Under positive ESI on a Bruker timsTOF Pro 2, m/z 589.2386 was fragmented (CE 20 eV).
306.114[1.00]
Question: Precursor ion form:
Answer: [2M+Na]+
Question: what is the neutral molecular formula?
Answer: C14H21NO3S
Question: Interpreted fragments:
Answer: 306.114 C14H21NNaO3S+
Question: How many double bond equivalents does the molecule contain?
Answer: 5
